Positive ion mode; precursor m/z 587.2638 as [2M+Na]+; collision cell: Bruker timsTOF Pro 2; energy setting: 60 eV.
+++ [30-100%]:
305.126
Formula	C17H18N2O2
Fragments	305.126 C17H18N2NaO2+
Smiles	c1ccc(C)nc1C(=O)N1CCCc2cccc(OC)c21
